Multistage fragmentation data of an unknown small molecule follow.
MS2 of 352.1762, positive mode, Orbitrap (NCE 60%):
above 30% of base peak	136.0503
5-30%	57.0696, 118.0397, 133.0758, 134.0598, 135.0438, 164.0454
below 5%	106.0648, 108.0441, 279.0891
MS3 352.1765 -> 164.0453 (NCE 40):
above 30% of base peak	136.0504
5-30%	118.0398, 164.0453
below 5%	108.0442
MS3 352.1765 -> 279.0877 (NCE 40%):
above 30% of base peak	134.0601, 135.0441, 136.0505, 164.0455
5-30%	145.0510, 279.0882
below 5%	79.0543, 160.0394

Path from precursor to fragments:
C19H22N5O2+ -(C4H11N)-> C15H11N4O2+
1. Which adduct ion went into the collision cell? [M+H]+
2. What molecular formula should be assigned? C19H21N5O2
3. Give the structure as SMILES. Cc1cc(C(=O)NCC(C)C)ccc1NC(=O)c1ccc2[nH]ncc2n1
4. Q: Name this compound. N-{2-methyl-4-[(2-methylpropyl)carbamoyl]phenyl}-1H-pyrazolo[4,3-b]pyridine-5-carboxamide
